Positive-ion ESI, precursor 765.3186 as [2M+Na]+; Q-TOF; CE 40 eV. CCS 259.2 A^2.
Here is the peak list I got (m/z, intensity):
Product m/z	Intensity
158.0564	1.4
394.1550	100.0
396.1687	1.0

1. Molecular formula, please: C20H22FN3O3
2. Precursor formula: C40H44F2N6NaO6+
3. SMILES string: c1(CNC(=O)C2CC(=O)N(c3ccc(C)c(F)c3)C2)c(C)cc(C)[nH]c1=O
